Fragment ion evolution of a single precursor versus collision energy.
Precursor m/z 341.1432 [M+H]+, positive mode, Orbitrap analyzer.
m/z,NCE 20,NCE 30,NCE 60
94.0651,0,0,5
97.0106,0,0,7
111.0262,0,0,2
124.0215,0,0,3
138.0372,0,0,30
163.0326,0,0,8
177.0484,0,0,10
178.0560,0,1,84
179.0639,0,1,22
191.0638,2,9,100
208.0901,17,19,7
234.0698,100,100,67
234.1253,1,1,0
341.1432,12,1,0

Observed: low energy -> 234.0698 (C11H12N3OS+) base peak; high energy -> 191.0638 (C10H11N2S+) base peak.
Main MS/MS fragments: 234.0698 C11H12N3OS+; 208.0901 C10H14N3S+; 191.0638 C10H11N2S+; 179.0639 C9H11N2S+; 178.0560 C9H10N2S+; 177.0484 C9H9N2S+
Top-ranked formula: C18H20N4OS
Report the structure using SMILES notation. Cc1ccccc1NC(=O)NCCc1nc(-c2cccs2)cn1C
